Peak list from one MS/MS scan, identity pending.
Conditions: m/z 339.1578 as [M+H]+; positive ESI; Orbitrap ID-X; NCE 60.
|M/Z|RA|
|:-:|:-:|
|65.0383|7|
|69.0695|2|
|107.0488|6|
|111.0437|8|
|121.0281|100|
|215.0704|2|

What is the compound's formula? C21H22O4
Translate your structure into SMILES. C=C(C)C(C)c1cc(C=CC(=O)c2ccc(O)cc2)c(OC)cc1O
Known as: Licochalcone E
Literature-reported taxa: Glycyrrhiza inflata, Glycyrrhiza glabra
